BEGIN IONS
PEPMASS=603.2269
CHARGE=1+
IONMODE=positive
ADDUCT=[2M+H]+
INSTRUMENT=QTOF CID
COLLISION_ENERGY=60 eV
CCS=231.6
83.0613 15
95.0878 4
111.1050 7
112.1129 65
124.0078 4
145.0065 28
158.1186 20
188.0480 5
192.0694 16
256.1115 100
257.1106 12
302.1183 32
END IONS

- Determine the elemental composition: C12H19N3O4S
- For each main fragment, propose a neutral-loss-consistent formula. 256.1115 C11H18N3O2S+; 192.0694 C7H14NO3S+; 188.0480 C6H10N3O2S+; 158.1186 C8H16NO2+; 145.0065 C4H5N2O2S+; 112.1129 C7H14N+; 111.1050 C7H13N+; 83.0613 C4H7N2+
- Can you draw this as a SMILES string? Cc1[nH]ncc1S(=O)(=O)N1CCCCCCC1C(=O)O
